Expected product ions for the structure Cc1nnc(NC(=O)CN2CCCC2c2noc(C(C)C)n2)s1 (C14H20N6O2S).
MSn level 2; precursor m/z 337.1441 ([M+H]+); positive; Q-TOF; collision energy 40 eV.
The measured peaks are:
<mz>70.0659 82.0659 110.0605 124.0872 128.0284 194.1294 225.0815</mz>
<intensity>74 487 1000 67 116 563 342</intensity>
